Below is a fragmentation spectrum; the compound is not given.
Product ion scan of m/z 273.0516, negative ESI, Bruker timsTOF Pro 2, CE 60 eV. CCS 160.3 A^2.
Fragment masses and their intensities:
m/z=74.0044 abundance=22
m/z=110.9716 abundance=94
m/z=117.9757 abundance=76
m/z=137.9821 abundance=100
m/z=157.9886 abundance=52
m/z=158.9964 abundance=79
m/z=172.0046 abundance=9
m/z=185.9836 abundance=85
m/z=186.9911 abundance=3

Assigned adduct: [M-H]-. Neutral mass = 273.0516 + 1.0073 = 274.0589 Da.
Got 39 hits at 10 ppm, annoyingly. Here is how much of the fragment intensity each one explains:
C11H12F2N2O2S +0.4 ppm, 100%
C8H11ClN6O3 +2.8 ppm, 85%
C7H16Cl2N4O3 -3.9 ppm, 65%
C10H11FN2O6 -4.5 ppm, 70%
C14H11FN2OS +4.6 ppm, 73%
Fragment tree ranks C11H12F2N2O2S first (+0.4 ppm, RDBE 6).
Sub-formulas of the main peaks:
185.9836 C7H2F2NOS-, loss of C4H9NO
172.0046 C7H4F2NS-, loss of C4H7NO2
158.9964 C6H3F2NS-, loss of C5H8NO2
157.9886 C6H2F2NS-, loss of C5H9NO2
137.9821 C6HFNS-, loss of C5H10FNO2
On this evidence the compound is N-[3,5-difluoro-4-(methylsulfanyl)phenyl]-2-acetamidoacetamide (C11H12F2N2O2S), SMILES CSc1c(F)cc(NC(=O)CNC(C)=O)cc1F.
